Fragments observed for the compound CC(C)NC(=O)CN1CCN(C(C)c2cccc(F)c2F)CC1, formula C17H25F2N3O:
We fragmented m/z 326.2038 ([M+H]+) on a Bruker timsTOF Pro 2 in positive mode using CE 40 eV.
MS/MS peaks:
# m/z,Abundance
70.065,9
84.068,5
91.055,3
97.076,7
99.092,89
101.039,11
121.045,10
141.052,100
182.079,2
186.160,4
239.136,17
Ion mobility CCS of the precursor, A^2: 175.6
